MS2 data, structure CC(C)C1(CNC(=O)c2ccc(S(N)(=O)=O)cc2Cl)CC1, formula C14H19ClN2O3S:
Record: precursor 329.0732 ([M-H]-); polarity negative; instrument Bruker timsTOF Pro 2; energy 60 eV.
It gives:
+++ (>30%): 77.964 [NO2S-],90.034,90.037
++ (5-30%): 106.030,159.054
Ion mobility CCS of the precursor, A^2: 192.6
